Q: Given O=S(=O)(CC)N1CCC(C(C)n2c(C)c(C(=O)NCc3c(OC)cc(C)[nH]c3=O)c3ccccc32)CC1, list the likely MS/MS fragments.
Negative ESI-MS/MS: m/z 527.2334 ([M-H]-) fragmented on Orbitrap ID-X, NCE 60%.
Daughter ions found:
DOMINANT: 130.066 [C9H8N-]; 173.072 [C10H9N2O-]
INTERMEDIATE: 41.998 [CNO-]; 63.962 [O2S-]; 93.001 [C2H5O2S-]; 123.032; 138.056 [C7H8NO2-]
